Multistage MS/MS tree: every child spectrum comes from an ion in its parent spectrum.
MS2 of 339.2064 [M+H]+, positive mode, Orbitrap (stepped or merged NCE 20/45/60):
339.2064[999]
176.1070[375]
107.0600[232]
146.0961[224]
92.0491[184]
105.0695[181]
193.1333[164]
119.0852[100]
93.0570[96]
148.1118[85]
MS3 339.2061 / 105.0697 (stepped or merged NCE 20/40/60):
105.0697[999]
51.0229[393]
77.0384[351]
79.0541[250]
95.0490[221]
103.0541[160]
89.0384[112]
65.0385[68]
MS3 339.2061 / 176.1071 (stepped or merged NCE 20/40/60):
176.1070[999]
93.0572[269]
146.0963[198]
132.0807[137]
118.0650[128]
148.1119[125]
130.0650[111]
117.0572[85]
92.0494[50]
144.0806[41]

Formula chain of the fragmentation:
C21H27N2O2+, minus C13H18N2O2 gives C8H9+
C21H27N2O2+, minus C10H13NO gives C11H14NO+
Elemental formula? C21H26N2O2
What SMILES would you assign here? Cc1ccccc1CCC(=O)NC(c1cccnc1)C1CCOCC1
